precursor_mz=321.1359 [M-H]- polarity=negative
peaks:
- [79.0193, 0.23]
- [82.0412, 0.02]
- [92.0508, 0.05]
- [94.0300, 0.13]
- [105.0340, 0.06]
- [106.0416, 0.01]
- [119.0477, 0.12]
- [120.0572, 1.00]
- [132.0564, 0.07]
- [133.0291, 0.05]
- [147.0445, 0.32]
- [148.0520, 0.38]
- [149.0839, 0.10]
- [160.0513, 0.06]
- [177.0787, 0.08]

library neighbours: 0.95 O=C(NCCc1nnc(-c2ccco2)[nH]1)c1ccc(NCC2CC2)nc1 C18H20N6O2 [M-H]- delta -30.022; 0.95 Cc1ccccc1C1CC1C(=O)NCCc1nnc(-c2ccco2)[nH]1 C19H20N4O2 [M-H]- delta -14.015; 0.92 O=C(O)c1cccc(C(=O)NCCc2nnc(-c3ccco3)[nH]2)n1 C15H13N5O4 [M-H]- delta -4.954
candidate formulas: C18H18N4O2 (+0.6 ppm), C10H22N6O4S (+2.6 ppm), C7H21ClF2N8O2 (-3.8 ppm), C13H18F4N4O (+4.7 ppm), C13H24FN2O4P (-8.1 ppm); 38 CHNOPSFCl formulas within 10 ppm
formula: C18H18N4O2
fragments: 177.0787 C8H9N4O-; 160.0513 C8H6N3O-; 149.0839 C7H9N4-; 148.0520 C7H6N3O-; 132.0564 C7H6N3-; 120.0572 C6H6N3-; 94.0300 C5H4NO-; 79.0193 C5H3O-
smiles: C(=O)(NCCc1nnc(-c2ccco2)[nH]1)C1CC1c1ccccc1
instrument: Bruker timsTOF Pro 2
collision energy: 60 eV
ccs: 184.2
